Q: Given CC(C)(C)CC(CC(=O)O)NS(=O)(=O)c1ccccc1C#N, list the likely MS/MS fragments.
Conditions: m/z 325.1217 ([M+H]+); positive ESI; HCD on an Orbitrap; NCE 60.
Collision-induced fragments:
# +++ (over 30%)
57.0696
# ++ (5 to 30%)
55.0540, 69.0332, 83.0852, 120.0441, 184.0063
# + (up to 5%)
209.0380
